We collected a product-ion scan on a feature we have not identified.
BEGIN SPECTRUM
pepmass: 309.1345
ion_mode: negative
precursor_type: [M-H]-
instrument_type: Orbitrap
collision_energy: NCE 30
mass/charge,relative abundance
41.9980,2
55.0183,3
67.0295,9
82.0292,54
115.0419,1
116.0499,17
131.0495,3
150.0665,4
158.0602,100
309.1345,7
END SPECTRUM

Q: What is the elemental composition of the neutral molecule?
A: C17H18N4O2
Q: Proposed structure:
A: Cc1onc(-c2ccccc2)c1C(=O)NCCCn1ccnc1
Q: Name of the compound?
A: N-[3-(1H-imidazol-1-yl)propyl]-5-methyl-3-phenyl-1,2-oxazole-4-carboxamide
